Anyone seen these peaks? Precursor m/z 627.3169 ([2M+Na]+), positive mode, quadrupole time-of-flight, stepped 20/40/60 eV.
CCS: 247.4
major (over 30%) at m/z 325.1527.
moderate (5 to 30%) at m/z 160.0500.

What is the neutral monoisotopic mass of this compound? 302.1630. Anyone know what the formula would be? C17H22N2O3. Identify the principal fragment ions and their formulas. 325.1527 C17H22N2NaO3+.
